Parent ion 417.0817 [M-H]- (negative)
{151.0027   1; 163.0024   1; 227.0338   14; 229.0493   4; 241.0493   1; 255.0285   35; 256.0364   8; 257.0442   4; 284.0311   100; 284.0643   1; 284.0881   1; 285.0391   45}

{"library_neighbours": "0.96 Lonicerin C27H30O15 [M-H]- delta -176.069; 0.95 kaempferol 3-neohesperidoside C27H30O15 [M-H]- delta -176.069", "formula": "C20H18O10", "rdbe": "12", "np_class": "Shikimates and Phenylpropanoids; Flavonoids; Flavonols", "smiles": "O=c1c(OC2OC(CO)C(O)C2O)c(-c2ccc(O)cc2)oc2cc(O)cc(O)c12", "name": "Juglanin", "instrument": "Orbitrap ID-X", "collision_energy": "45% (normalized)"}
